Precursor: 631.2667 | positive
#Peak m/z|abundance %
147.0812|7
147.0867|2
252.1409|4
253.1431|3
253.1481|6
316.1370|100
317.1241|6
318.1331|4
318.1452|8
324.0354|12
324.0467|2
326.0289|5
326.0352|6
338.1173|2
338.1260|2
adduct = [2M+H]+
formula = C18H21NO2S
fragments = 316.1370 C18H22NO2S+, 147.0812 C10H11O+
smiles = CS(=O)Cc1cccc(NCCc2ccc3c(c2)CCO3)c1
instrument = Bruker timsTOF Pro 2
collision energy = 20 eV
ccs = 235.4
